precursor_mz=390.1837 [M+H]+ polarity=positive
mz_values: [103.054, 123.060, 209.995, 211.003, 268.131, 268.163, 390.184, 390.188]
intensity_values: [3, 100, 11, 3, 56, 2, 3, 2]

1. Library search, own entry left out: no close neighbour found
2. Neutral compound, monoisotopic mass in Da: 389.1764
3. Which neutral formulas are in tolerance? C21H20FN7 (0.0 ppm), C14H30Cl2FN5O2 (+0.9 ppm), C13H32N3O6PS (+3.8 ppm); 47 CHNOPSFCl formulas within 5 ppm
4. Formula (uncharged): C21H20FN7
5. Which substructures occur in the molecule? benzene ring; pyridine; pyrazole; aryl fluoride
6. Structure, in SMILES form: c1nn(C)cc1-c1cc(Nc2cnccn2)nc(NC(C)c2ccc(F)cc2)c1
7. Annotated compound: ilginatinib
8. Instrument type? Orbitrap ID-X
9. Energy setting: NCE 30
